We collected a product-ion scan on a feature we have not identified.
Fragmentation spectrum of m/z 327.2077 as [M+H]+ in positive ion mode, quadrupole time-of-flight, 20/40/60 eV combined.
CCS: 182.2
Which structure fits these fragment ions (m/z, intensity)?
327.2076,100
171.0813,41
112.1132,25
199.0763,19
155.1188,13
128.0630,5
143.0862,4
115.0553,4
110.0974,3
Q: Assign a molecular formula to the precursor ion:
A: C20H27N2O2+
Q: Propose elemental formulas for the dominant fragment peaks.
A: 199.0763 C13H11O2+, 171.0813 C12H11O+, 155.1188 C8H15N2O+, 143.0862 C11H11+, 128.0630 C10H8+, 115.0553 C9H7+, 112.1132 C7H14N+
Q: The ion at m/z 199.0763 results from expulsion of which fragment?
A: C7H16N2
Q: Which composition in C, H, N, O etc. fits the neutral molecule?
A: C20H26N2O2
Q: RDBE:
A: 9
Q: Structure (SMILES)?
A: CC1(CNC(=O)Cc2coc3cc4c(cc23)CCC4)CCNCC1
